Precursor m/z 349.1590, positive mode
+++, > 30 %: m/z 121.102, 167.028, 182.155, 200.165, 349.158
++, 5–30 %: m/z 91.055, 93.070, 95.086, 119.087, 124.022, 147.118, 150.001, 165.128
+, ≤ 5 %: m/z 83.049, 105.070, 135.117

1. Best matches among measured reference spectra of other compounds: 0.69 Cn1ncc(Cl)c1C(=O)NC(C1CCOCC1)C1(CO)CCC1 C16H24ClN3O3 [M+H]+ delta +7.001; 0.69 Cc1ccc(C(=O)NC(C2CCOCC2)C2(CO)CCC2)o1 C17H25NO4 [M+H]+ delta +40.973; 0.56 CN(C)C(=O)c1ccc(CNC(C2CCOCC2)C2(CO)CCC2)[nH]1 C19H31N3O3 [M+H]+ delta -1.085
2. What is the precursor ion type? [M+H]+
3. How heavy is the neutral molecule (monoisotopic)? 348.1508
4. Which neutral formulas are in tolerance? C17H29ClO3S (-2.5 ppm), C18H24N2O3S (+2.8 ppm), C14H28Cl2F2N2O (-8.5 ppm), C15H26Cl2N4O (+9.6 ppm); 66 CHNOPSFCl formulas within 10 ppm
5. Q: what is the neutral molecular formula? C18H24N2O3S
6. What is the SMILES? O=C(NC(C1CCOCC1)C1(CO)CCC1)c1cc2sccc2[nH]1
7. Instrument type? Bruker timsTOF Pro 2
8. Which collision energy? 20 eV
9. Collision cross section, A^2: 183.3
